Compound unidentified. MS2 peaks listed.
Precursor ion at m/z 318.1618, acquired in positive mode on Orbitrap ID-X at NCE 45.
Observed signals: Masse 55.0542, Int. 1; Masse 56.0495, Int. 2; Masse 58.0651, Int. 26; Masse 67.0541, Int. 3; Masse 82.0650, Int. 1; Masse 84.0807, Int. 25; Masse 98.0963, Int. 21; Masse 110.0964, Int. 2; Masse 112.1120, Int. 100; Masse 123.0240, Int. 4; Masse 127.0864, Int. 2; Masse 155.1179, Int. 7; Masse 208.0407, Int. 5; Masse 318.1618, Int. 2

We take [M+H]+, so the intact neutral weighs 318.1618 - 1.0073 = 317.1545 Da.
Elemental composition C17H20FN3O2 (+1.8 ppm, RDBE 9), picked from 14 formulas within 5 ppm.
Annotated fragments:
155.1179 C8H15N2O+, loss of C9H6FNO
112.1120 C7H14N+, loss of C10H7FN2O2
98.0963 C6H12N+, loss of C11H9FN2O2
84.0807 C5H10N+, loss of C12H11FN2O2
67.0541 C5H7+, loss of C12H14FN3O2
58.0651 C3H8N+, loss of C14H13FN2O2
Fragment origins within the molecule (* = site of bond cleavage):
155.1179 *C(=O)NCC1CCCN1CC
112.1120 *CC1CCCN1CC
98.0963 *C1CCCN1CC
58.0651 *CN(*)CC
The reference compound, CCN1CCCC1CNC(=O)c1cc(-c2ccccc2F)on1, has the formula C17H20FN3O2.
